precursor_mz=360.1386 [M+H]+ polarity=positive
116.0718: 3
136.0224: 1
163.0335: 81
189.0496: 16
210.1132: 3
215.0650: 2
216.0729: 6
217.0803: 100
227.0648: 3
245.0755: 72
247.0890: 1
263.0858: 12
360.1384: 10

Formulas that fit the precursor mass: C10H23ClFN7O2S (+1.9 ppm), C18H21N3O3S (+2.7 ppm), C10H26ClN7OS2 (-4.3 ppm), C15H22F5NOS (-8.1 ppm); 79 CHNOPSFCl formulas within 10 ppm. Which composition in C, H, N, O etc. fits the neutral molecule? C18H21N3O3S. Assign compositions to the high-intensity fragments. 245.0755 C13H13N2OS+; 227.0648 C13H11N2S+; 217.0803 C12H13N2S+; 189.0496 C10H9N2S+; 163.0335 C8H7N2S+. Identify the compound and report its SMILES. O=C(O)C1CCCN1C(=O)C1CCN(c2nc3ccccc3s2)CC1. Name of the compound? (2R)-1-[1-(1,3-benzothiazol-2-yl)piperidine-4-carbonyl]pyrrolidine-2-carboxylic acid. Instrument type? Bruker timsTOF Pro 2. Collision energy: 40 eV. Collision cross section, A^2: 175.2.
